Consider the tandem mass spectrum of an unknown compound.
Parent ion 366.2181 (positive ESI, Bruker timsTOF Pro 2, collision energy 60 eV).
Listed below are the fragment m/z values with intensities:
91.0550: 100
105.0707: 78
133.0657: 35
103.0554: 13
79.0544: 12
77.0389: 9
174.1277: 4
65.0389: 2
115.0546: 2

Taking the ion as [M+H]+, the neutral mass is 366.2181 - 1.0073 = 365.2108 Da.
Of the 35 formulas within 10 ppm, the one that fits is C22H27N3O2 (+1.4 ppm, RDBE 11).
Breaking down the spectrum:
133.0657 C9H9O+, loss of C13H19N3O
105.0707 C8H9+, loss of C14H19N3O2
103.0554 C8H7+, loss of C14H21N3O2
91.0550 C7H7+, loss of C15H21N3O2; benzyl/tropylium
79.0544 C6H7+, loss of C16H21N3O2
Which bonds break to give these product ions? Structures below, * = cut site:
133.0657 *C1CCOc2ccccc21
91.0550 *Cc1ccccc1
79.0544 *c1ccccc1
Best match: O=C(NC1CCN(Cc2ccccc2)CC1)NC1CCOc2ccccc21 [C22H27N3O2]
